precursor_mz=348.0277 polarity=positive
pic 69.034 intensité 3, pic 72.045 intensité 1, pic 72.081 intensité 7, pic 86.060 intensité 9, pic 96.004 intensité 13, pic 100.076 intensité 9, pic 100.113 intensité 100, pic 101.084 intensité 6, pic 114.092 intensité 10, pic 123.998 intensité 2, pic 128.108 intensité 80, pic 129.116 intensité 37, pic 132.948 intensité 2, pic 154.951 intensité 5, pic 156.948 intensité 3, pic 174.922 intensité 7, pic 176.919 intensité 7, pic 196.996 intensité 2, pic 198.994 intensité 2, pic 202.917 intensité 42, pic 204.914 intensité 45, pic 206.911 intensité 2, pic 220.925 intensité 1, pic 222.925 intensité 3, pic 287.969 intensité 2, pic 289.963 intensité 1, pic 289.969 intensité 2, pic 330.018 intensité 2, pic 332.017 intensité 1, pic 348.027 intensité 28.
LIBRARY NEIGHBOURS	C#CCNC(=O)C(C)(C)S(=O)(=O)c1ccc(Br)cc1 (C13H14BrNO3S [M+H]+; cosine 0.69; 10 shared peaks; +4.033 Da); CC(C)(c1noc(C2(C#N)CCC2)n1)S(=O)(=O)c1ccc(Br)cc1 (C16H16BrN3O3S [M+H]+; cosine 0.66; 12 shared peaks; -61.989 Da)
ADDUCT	[M+H]+
NEUTRAL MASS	347.0191
FORMULA	C13H18BrNO3S
SMILES	CCCNC(=O)C(C)(C)S(=O)(=O)c1ccc(Br)cc1
NAME	2-(4-bromobenzenesulfonyl)-2-methyl-N-propylpropanamide
INSTRUMENT	Bruker timsTOF Pro 2
COLLISION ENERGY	20/40/60 eV combined
CCS	168.2
